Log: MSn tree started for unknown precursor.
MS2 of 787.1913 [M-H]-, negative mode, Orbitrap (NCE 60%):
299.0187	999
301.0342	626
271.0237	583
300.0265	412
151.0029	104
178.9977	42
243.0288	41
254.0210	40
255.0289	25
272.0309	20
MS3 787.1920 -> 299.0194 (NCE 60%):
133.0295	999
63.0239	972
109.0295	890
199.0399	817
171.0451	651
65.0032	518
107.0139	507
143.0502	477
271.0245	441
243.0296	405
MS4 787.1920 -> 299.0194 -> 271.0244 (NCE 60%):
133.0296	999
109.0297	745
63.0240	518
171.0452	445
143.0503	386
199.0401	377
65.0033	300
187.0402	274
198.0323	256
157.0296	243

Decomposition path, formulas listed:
C33H39O22- -(C18H32O15)-> C15H7O7- -(CO)-> C14H7O6-
Which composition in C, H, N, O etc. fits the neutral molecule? C33H40O22. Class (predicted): Flavonoids. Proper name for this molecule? Quercetin 3-O-beta-D-glucose-7-O-beta-D-gentiobioside. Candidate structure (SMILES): C1(O)C(O)C(CO)OC(Oc2c(-c3ccc(O)c(O)c3)oc3cc(OC4OC(COC5OC(CO)C(O)C(O)C5O)C(O)C(O)C4O)cc(O)c3c2=O)C1O.
